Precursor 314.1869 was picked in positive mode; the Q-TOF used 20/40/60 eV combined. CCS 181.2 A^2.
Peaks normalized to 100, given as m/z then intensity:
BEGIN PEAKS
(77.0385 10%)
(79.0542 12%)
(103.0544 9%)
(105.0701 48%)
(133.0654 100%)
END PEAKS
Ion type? [M+H]+. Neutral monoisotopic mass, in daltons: 313.1790. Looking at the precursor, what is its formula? C18H24N3O2+. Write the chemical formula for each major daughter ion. 133.0654 C9H9O+, 105.0701 C8H9+, 103.0544 C8H7+, 77.0385 C6H5+. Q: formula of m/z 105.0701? C8H9+. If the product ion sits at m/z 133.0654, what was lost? C9H15N3O. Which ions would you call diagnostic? 77.0385 = phenyl. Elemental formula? C18H23N3O2. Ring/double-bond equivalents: 9. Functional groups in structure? amide, benzene ring. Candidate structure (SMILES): Cc1cc(C)cc(C(=O)NC(c2nc(C3CC3)no2)C(C)C)c1.
